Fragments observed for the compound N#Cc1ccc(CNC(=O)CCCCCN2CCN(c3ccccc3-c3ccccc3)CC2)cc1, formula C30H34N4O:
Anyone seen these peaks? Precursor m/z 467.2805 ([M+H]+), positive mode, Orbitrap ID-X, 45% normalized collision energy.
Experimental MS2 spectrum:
Large at m/z 116.0491 / 196.1121 / 229.1339.
Medium at m/z 140.1069 / 194.0967 / 236.1310 / 239.1545 / 467.2804.
